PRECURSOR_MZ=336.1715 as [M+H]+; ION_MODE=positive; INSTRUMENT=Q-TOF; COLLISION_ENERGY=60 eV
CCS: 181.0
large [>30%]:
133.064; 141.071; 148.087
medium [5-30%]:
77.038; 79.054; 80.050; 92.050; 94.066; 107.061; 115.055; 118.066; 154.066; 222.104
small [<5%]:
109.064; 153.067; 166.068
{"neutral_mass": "335.1634", "precursor_ion": "C20H22N3O2+", "fragments": "222.104 C14H12N3+, 148.087 C8H10N3+, 141.071 C11H9+, 109.064 C7H9O+, 107.061 C6H7N2+, 79.054 C6H7+, 77.038 C6H5+", "diagnostic_ions": "77.038 = phenyl", "formula": "C20H21N3O2", "rdbe": "12", "groups": "ester, methoxy, benzene ring", "smiles": "COC(=O)C1CCc2nnc(Cc3cccc4ccccc34)n2CC1"}
